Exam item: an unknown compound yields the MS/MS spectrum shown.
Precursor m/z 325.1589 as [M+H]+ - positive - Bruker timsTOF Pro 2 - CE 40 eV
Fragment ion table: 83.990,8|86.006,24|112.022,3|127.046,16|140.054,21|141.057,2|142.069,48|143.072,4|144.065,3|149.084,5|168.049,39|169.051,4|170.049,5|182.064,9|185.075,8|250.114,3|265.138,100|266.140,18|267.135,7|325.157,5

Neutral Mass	324.1508
Precursor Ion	C16H25N2O3S+
Fragments	265.138 C14H21N2OS+; 185.075 C8H13N2OS+; 168.049 C8H10NOS+; 142.069 C7H12NS+; 140.054 C7H10NS+; 127.046 C6H9NS+; 86.006 C3H4NS+; 83.990 C3H2NS+
Formula	C16H24N2O3S
Rdbe	6
Groups	ester; amide; methoxy; thiazole
Name	methyl 1-(2-tert-butyl-1,3-thiazole-5-amido)cyclohexane-1-carboxylate
Smiles	COC(=O)C1(NC(=O)c2cnc(C(C)(C)C)s2)CCCCC1
